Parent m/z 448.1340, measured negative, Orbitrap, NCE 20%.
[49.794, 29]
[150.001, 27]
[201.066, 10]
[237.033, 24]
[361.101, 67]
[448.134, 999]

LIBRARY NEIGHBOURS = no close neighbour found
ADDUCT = [M-H]-
FORMULA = C24H23N3O4S
RDBE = 15
SMILES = CNC(=O)c1c(NC(=O)c2ccc(-c3ccccc3)cc2)sc2c1CCN(C(=O)OC)C2
